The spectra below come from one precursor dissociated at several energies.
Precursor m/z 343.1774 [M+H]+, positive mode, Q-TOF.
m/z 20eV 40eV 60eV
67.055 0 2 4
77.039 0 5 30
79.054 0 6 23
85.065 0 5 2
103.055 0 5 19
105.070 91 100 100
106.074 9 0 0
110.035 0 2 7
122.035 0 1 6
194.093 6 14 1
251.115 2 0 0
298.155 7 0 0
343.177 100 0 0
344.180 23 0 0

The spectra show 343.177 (C18H23N4O3+) as the strongest signal at low energy, with 105.070 (C8H9+) taking its place at high energy.
Key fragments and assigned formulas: 194.093 C9H12N3O2+; 105.070 C8H9+; 103.055 C8H7+; 79.054 C6H7+; 77.039 C6H5+. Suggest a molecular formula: C18H22N4O3. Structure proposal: c1nn(CC2CCCO2)cc1NC(=O)C(=O)NCc1ccccc1C. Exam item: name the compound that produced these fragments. N'-[(2-methylphenyl)methyl]-N-{1-[(oxolan-2-yl)methyl]-1H-pyrazol-4-yl}ethanediamide.
